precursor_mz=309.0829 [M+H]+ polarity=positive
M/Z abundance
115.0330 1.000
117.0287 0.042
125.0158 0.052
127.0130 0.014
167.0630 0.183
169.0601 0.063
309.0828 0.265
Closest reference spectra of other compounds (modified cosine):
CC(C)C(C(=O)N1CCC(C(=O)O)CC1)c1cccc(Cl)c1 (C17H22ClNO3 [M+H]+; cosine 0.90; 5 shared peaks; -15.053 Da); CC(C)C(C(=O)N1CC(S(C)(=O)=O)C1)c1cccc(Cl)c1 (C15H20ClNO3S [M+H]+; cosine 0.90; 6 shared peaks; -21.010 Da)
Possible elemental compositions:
C15H17ClN2OS (+2.0 ppm), C15H14ClFN2O2 (+9.2 ppm), C8H18ClFN2O7 (-9.8 ppm); 70 CHNOPSFCl formulas within 10 ppm
Molecular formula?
C15H17ClN2OS
Marker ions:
125.0158 = chlorobenzyl
Deduced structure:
Clc1ccc(C(C(=O)Nc2nc(C)cs2)C(C)C)cc1
Instrument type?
Bruker timsTOF Pro 2
Which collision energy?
20 eV
CCS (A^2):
174.5
